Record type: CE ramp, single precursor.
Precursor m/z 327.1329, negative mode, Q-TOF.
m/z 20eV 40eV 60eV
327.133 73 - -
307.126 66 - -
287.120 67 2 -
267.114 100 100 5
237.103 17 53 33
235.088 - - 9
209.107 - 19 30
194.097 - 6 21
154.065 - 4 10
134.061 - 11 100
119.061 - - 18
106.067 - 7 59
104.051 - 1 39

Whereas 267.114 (C16H15N2O2-) is the most intense fragment under gentle conditions, 134.061 (C8H8NO-) prevails under harsh ones.
Q: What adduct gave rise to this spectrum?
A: [M-H]-
Q: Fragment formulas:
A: 307.126 C16H17F2N2O2-, 287.120 C16H16FN2O2-, 267.114 C16H15N2O2-, 209.107 C14H13N2-, 134.061 C8H8NO-, 119.061 C7H7N2-, 104.051 C7H6N-
Q: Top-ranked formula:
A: C16H19F3N2O2
Q: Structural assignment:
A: O1CCc2ncc(NC(=O)C3CCCCC3C(F)(F)F)cc2C1
Q: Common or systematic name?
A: rac-(1R,2R)-N-{5H,7H,8H-pyrano[4,3-b]pyridin-3-yl}-2-(trifluoromethyl)cyclohexane-1-carboxamide
